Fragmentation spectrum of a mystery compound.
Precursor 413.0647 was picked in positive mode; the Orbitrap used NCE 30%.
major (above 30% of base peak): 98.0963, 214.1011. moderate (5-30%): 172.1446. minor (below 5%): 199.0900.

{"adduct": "[M+H]+", "formula": "C16H21BrN4O2S", "rdbe": "8", "smiles": "N1(CCC(=O)NNC(=S)NC(=O)c2ccc(Br)cc2)CCCCC1"}
